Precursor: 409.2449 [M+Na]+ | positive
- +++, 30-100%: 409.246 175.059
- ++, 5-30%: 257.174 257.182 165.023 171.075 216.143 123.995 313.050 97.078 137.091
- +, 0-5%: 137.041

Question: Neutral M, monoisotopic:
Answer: 386.2543
Question: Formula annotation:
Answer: C19H30N8O
Question: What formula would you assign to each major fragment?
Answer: 257.174 C13H22N4Na+, 175.059 C6H8N4NaO+
Question: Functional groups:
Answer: urea; piperidine
Question: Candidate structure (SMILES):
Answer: n1c(C2CCCN(C(=O)NC(C)c3nncn3C)C2)n[nH]c1C1CCCCC1
Question: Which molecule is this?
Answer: 3-(5-cyclohexyl-1H-1,2,4-triazol-3-yl)-N-[1-(4-methyl-4H-1,2,4-triazol-3-yl)ethyl]piperidine-1-carboxamide
Question: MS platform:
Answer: Bruker timsTOF Pro 2
Question: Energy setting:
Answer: 20/40/60 eV combined
Question: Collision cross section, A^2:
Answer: 200.5
